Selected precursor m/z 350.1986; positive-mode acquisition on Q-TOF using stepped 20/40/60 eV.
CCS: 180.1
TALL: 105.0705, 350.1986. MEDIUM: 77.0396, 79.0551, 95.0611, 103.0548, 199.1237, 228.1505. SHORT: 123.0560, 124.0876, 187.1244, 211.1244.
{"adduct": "[M+H]+", "fragments": "228.1505 C14H18N3+, 199.1237 C13H15N2+, 105.0705 C8H9+, 103.0548 C8H7+, 95.0611 C5H7N2+, 79.0551 C6H7+, 77.0396 C6H5+", "formula": "C20H23N5O", "groups": "amide; benzene ring; imidazole; pyrazole", "smiles": "Cn1cc(CC(=O)N2CCc3c(ncn3CCc3ccccc3)C2)cn1"}
